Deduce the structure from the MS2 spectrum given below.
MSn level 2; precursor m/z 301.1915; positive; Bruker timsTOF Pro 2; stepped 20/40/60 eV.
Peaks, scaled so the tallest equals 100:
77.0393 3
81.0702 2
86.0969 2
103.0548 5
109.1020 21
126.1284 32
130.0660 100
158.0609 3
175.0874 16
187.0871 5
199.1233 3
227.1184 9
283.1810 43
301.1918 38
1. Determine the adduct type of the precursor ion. [M+H]+
2. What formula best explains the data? C18H24N2O2
3. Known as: 2-(1H-indol-3-yl)-N-(2,2,5,5-tetramethyloxolan-3-yl)acetamide
4. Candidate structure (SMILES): CC1(C)CC(NC(=O)Cc2c[nH]c3ccccc23)C(C)(C)O1
